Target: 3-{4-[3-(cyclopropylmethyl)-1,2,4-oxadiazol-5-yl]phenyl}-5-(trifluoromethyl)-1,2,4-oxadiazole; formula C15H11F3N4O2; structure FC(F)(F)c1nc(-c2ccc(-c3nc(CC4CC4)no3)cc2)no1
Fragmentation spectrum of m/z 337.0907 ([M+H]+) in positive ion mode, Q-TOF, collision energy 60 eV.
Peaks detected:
{63.024, 5}, {68.995, 36} CF3+, {74.015, 10}, {75.023, 26} C6H3+, {88.031, 6}, {89.026, 7}, {90.034, 47}, {100.019, 12}, {108.026, 6}, {116.037, 100} C7H4N2+, {120.025, 9}, {127.029, 8} C8H3N2+, {135.036, 20}, {144.032, 79} C8H4N2O+, {158.021, 7}, {163.031, 6}
Collision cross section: 177.4
